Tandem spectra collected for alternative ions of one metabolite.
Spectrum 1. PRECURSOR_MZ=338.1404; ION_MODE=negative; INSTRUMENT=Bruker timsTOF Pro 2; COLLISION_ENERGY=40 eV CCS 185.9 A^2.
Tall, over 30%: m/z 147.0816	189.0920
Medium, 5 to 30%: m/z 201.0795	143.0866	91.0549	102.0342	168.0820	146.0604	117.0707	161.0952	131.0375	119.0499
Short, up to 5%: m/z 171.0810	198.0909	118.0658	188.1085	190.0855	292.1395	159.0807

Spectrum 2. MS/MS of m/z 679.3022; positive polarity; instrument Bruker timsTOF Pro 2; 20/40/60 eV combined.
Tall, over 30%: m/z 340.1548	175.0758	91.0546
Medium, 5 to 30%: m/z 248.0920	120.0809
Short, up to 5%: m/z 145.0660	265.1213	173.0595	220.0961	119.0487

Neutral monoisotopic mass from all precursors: 339.1477 from 338.1404 as [M-H]-; 339.1475 from 679.3022 as [2M+H]+.
Formula	C20H21NO4
Fragments	from the [2M+H]+ precursor, 340.1548 C20H22NO4+; 248.0920 C13H14NO4+; 175.0758 C11H11O2+; 120.0809 C8H10N+; 91.0546 C7H7+
Smiles	O=C(O)CN(Cc1ccccc1)C(=O)c1cccc(C2CCOC2)c1
Name	2-{N-benzyl-1-[3-(oxolan-3-yl)phenyl]formamido}acetic acid
